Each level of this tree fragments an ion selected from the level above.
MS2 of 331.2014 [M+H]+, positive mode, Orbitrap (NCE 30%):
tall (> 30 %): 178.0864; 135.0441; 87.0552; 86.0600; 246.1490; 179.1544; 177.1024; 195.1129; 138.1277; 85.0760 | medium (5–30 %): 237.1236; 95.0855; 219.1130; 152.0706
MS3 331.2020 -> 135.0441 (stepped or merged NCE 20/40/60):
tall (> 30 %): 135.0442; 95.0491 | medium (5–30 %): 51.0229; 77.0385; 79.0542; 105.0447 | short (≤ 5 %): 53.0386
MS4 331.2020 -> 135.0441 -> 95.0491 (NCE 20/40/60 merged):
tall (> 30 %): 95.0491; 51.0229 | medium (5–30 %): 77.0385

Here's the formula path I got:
C19H27N2O3+ -(C11H20N2O)-> C8H7O2+ -(C2O)-> C6H7O+
Formula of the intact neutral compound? C19H26N2O3
Putative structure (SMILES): CC(=O)N1CCN(C(=O)c2occ3c2CCC3)CC12CCCCC2
